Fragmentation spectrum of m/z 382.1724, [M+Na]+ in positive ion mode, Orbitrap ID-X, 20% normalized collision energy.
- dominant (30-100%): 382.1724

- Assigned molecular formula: C19H25N3O4
- Unsaturation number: 9
